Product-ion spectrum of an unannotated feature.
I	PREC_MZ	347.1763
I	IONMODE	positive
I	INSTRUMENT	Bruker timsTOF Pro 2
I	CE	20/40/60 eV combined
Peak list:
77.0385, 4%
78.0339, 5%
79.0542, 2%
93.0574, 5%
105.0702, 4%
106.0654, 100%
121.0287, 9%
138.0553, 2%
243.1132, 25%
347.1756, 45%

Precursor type [M+H]+; M(neutral) = 347.1763 - 1.0073 = 346.1690 Da.
Neutral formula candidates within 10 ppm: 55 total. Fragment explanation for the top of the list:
C19H23FN2O3 -0.7 ppm, 100%
C22H22N2O2 +2.6 ppm, 100%
C12H20F2N8O2 +3.7 ppm, 100%
Candidate C22H22N2O2 preferred (+2.6 ppm, RDBE 13); candidates such as C19H23FN2O3 achieve the same coverage only with more heteroatom kinds.
Assigned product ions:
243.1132 C14H15N2O2+, loss of C8H8
121.0287 C7H5O2+, loss of C15H18N2
106.0654 C7H8N+, loss of C15H15NO2
105.0702 C8H9+, loss of C14H14N2O2
93.0574 C6H7N+, loss of C16H16NO2
78.0339 C5H4N+, loss of C17H19NO2
77.0385 C6H5+, loss of C16H18N2O2; phenyl
Fragmentation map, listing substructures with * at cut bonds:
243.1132 *Oc1ccc(C(=O)NCCc2cccnc2)cc1
121.0287 *Oc1ccc(C(*)=O)cc1
106.0654 *CCc1cccnc1
105.0702 *C(C)c1ccccc1
Thus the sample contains 4-(1-phenylethoxy)-N-[2-(pyridin-3-yl)ethyl]benzamide (C22H22N2O2), drawn as CC(Oc1ccc(C(=O)NCCc2cccnc2)cc1)c1ccccc1.
